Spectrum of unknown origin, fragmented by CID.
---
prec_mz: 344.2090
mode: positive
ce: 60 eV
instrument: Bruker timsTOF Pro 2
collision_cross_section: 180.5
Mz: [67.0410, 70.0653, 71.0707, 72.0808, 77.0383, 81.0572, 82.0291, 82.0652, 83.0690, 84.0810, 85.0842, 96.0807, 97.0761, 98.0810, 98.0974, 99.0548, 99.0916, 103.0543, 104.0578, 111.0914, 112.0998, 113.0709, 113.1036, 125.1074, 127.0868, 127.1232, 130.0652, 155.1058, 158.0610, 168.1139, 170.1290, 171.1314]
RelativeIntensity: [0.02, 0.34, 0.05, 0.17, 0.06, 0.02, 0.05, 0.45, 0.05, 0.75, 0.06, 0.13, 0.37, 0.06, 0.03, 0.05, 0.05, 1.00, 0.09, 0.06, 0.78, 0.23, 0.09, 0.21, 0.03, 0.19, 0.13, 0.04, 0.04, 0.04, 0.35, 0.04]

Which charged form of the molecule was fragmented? [M+H]+. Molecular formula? C18H25N5O2. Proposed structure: CN1CCN(C)C(CNC(=O)NCc2coc(-c3ccccc3)n2)C1.
